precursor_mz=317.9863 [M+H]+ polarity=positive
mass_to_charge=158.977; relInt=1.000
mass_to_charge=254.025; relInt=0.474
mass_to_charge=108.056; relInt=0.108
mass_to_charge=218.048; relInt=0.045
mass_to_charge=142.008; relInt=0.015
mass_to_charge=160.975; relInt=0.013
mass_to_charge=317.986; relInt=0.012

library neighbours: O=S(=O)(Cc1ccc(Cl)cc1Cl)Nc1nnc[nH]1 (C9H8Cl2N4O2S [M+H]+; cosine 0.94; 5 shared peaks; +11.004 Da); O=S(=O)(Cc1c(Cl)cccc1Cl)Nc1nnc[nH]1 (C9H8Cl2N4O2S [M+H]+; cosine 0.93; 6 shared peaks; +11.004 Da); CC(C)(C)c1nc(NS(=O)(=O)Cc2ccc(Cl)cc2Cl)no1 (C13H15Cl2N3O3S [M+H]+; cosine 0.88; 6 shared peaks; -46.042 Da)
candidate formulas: C11H9Cl2N3O2S (-0.7 ppm), C9H2ClF2N5O4 (+8.5 ppm), C10H8NO7PS (+9.8 ppm), C13H7Cl2F2NO2 (-10.0 ppm); 65 CHNOPSFCl formulas within 10 ppm
formula: C11H9Cl2N3O2S
name: 1-(2,4-dichlorophenyl)-N-(pyrimidin-2-yl)methanesulfonamide
smiles: O=S(=O)(Cc1ccc(Cl)cc1Cl)Nc1ncccn1
instrument: Bruker timsTOF Pro 2
collision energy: 20 eV
ccs: 158.3
